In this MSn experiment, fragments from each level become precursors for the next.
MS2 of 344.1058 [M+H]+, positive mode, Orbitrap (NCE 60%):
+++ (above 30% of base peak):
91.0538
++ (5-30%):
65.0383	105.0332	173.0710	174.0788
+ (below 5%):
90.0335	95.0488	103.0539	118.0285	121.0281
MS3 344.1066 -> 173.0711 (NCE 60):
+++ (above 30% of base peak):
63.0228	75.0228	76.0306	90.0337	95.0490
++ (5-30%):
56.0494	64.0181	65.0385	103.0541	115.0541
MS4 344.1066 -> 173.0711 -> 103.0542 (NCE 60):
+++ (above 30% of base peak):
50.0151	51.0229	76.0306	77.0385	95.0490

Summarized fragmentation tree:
C17H18N3O3S+ -(C7H9NO2S)-> C10H9N2O+
What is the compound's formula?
C17H17N3O3S
Which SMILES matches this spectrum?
CCc1nnc(-c2cccc(S(=O)(=O)NCc3ccccc3)c2)o1
Name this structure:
N-benzyl-3-(5-ethyl-1,3,4-oxadiazol-2-yl)benzene-1-sulfonamide
